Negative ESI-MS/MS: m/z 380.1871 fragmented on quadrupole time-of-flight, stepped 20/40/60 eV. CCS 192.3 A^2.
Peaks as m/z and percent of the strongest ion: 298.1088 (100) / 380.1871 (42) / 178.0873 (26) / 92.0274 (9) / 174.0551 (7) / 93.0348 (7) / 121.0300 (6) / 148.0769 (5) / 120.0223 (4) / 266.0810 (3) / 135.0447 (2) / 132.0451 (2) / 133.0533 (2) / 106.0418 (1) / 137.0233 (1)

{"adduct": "[M-H]-", "neutral_mass": "381.1940", "formula": "C23H27NO4", "rdbe": "11", "groups": "amide; phenol; benzene ring; morpholine", "smiles": "O=C(c1ccc(OC2CCCCC2)cc1)N1CCOC(c2cccc(O)c2)C1"}
